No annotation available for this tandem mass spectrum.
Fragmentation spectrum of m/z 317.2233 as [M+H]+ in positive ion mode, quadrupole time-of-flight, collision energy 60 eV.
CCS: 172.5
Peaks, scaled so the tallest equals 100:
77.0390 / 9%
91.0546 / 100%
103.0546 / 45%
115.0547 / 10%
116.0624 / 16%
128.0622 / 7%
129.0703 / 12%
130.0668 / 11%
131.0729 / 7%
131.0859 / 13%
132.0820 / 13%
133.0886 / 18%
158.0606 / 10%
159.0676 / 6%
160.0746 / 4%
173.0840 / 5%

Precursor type [M+H]+; M(neutral) = 317.2233 - 1.0073 = 316.2160 Da.
Mass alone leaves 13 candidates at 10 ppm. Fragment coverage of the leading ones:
C19H28N2O2 +3.0 ppm, 95%
C12H25FN8O +7.9 ppm, 68%
C14H26F2N6 -8.5 ppm, 55%
C24H28 -9.7 ppm, 74%
Alternative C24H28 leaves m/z 133.0886 unexplained; C19H28N2O2 annotates it as C9H11N+.
Chosen: C19H28N2O2. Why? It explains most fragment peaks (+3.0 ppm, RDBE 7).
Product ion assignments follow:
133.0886 C9H11N+, loss of C10H18NO2
131.0859 C10H11+, loss of C9H18N2O2
116.0624 C9H8+, loss of C10H21N2O2
103.0546 C8H7+, loss of C11H22N2O2
91.0546 C7H7+, loss of C12H22N2O2
Fragment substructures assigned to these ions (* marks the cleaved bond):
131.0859 *CC1(c2ccccc2)CC1
116.0624 *C1(c2ccccc2)CC1
The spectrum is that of 1-[2-(2-hydroxyethyl)cyclopentyl]-3-methyl-3-[(1-phenylcyclopropyl)methyl]urea, C19H28N2O2, SMILES CN(CC1(c2ccccc2)CC1)C(=O)NC1CCCC1CCO.
